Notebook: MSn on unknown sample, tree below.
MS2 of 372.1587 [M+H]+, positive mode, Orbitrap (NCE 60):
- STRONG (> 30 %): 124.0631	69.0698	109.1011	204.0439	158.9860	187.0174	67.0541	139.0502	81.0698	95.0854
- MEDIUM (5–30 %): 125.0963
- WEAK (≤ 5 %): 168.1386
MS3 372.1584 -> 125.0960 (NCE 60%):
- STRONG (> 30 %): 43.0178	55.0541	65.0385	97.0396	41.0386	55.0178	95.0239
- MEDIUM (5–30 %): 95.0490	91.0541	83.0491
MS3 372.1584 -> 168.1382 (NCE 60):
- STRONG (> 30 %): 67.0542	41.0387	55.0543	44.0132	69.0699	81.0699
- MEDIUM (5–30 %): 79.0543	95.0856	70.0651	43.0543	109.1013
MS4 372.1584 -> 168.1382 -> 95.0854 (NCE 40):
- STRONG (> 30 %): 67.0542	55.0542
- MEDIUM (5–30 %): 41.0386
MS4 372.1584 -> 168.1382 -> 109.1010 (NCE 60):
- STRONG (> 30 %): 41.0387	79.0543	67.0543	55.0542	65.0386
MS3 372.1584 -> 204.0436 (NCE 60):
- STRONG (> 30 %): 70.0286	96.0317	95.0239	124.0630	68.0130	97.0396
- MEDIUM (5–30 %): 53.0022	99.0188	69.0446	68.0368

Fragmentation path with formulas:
C16H26N3O5S+ -(C8H13N3O4S)-> C8H13O+
C16H26N3O5S+ -(C6H8N2O4S)-> C10H18NO+ -(C3H7NO)-> C7H11+
C16H26N3O5S+ -(C6H8N2O4S)-> C10H18NO+ -(C2H5NO)-> C8H13+
C16H26N3O5S+ -(C10H16O2)-> C6H10N3O3S+
formula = C16H25N3O5S
smiles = CC(C)C1CC(CC(=O)NS(=O)(=O)c2cnn3c2OCCC3)CCO1
